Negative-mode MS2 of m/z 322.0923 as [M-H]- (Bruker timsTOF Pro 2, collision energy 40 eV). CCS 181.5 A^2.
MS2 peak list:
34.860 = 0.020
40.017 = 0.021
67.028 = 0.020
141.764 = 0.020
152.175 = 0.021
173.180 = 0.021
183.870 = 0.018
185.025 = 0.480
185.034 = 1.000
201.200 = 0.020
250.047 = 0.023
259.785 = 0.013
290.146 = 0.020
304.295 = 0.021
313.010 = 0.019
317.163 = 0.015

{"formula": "C14H12F3N5O", "name": "N-(1-methyl-1H-pyrazol-4-yl)-2-[2-(trifluoromethyl)-1H-1,3-benzodiazol-1-yl]acetamide", "smiles": "Cn1cc(NC(=O)Cn2c(C(F)(F)F)nc3ccccc32)cn1"}
